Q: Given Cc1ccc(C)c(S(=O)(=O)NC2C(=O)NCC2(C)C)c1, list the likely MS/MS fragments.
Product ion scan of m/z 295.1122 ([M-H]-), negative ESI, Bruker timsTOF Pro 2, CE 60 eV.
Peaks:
63.962   999 "O2S-", 105.071   761 "C8H9-", 169.033   443 "C8H9O2S-", 123.029   307 "C7H7S-", 184.046   270, 138.011   63, 190.013   58, 152.014   20
Ion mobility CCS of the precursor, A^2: 168.6
